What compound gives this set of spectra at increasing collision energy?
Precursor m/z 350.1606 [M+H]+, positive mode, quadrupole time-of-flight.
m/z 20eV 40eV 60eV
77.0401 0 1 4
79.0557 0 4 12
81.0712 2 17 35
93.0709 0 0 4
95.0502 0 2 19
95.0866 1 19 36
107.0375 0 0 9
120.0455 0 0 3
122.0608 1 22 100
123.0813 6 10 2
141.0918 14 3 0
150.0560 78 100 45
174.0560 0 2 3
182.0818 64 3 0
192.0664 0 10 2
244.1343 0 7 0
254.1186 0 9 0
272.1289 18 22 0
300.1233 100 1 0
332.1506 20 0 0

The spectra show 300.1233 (C17H18NO4+) as the strongest signal at low energy, with 122.0608 (C7H8NO+) taking its place at high energy.
Top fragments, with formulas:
332.1506 C18H22NO5+, 300.1233 C17H18NO4+, 272.1289 C16H18NO3+, 182.0818 C9H12NO3+, 150.0560 C8H8NO2+, 141.0918 C8H13O2+, 122.0608 C7H8NO+, 95.0866 C7H11+
Write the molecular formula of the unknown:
C18H23NO6
Best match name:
1-({[4-methoxy-2-(methoxycarbonyl)phenyl]carbamoyl}methyl)cyclohexane-1-carboxylic acid
Connectivity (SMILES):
COC(=O)c1cc(OC)ccc1NC(=O)CC1(C(=O)O)CCCCC1
